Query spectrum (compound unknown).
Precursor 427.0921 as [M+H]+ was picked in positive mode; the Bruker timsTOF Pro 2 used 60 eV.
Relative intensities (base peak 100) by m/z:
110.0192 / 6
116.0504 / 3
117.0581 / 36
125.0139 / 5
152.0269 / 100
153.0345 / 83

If [M+H]+ is correct, the neutral compound is 427.0921 - 1.0073 = 426.0848 Da.
10 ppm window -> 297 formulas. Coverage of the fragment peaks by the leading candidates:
C14H12F2N8O6 +0.1 ppm, 100%
C16H18N4O8S +0.7 ppm, 100%
C18H15FN8S2 +0.7 ppm, 100%
C24H14N2O6 -0.9 ppm, 100%
C19H23ClN2O3S2 +2.3 ppm, 100%
Tie-break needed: C19H23ClN2O3S2 = C24H14N2O6 on fragment coverage. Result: C19H23ClN2O3S2 (+2.3 ppm, RDBE 9).
Explained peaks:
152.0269 C8H7ClN+, loss of C11H17NO3S2
117.0581 C8H7N+, loss of C11H17ClNO3S2
110.0192 C6H6S+, loss of C13H18ClN2O3S
Substructures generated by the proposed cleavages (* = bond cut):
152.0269 *N1CCc2c(Cl)cccc21
117.0581 *c1cccc2c1CCN2*
110.0192 *CCc1ccc(*)s1
The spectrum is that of N-(2-{5-[(4-chloro-2,3-dihydro-1H-indol-1-yl)sulfonyl]thiophen-2-yl}ethyl)-2,2-dimethylpropanamide, C19H23ClN2O3S2, SMILES CC(C)(C)C(=O)NCCc1ccc(S(=O)(=O)N2CCc3c(Cl)cccc32)s1.
